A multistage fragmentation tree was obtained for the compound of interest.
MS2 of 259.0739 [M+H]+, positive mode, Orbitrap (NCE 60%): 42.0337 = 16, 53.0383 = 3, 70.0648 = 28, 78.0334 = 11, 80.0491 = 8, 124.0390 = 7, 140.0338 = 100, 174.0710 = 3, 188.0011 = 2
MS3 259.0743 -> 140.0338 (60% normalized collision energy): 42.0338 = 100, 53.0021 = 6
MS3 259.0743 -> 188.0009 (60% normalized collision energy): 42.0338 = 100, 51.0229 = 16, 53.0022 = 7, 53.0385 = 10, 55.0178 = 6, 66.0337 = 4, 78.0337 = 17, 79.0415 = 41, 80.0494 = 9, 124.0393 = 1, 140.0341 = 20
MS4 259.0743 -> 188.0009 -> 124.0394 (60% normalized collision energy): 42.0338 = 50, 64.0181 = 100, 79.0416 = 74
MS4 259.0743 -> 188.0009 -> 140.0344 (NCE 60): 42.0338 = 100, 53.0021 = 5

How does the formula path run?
C10H15N2O4S+ -(C4H9N)-> C6H6NO4S+ -(O2S)-> C6H6NO2+
C10H15N2O4S+ -(C4H9N)-> C6H6NO4S+ -(OS)-> C6H6NO3+
Which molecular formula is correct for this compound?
C10H14N2O4S
Report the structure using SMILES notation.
Cn1cc(S(=O)(=O)N2CCCC2)cc1C(=O)O
